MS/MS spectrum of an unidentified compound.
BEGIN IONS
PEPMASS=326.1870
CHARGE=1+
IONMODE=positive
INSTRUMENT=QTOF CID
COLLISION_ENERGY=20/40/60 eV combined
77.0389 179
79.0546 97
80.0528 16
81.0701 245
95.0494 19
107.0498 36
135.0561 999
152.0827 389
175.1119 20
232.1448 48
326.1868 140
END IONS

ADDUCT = [M+H]+
FORMULA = C19H23N3O2
GROUPS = amide; benzene ring; pyrazole
SMILES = O=C(NC1CCC(Oc2ccccc2)CC1)c1cc(C2CC2)[nH]n1
NAME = 5-cyclopropyl-N-[(1r,4r)-4-phenoxycyclohexyl]-1H-pyrazole-3-carboxamide
